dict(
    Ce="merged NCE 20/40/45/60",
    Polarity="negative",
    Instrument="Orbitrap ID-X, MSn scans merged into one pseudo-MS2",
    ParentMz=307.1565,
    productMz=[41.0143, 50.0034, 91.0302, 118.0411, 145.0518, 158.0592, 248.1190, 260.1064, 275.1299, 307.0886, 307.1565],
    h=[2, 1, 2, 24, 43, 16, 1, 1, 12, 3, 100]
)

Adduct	[M-H]-
Neutral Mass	308.1637
Precursor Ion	C18H19N4O-
Fragments	275.1299 C17H15N4-; 158.0592 C8H6N4-; 145.0518 C7H5N4-
Neutral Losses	CH4O (methanol) to 275.1299
Formula	C18H20N4O
Rdbe	11
Groups	methoxy; benzene ring; pyridine; pyrimidine
Smiles	CCC(CNc1ncnc2cnccc12)(OC)c1ccccc1
Name	N-(2-Methoxy-2-phenylbutyl)pyrido[3,4-d]pyrimidin-4-amine
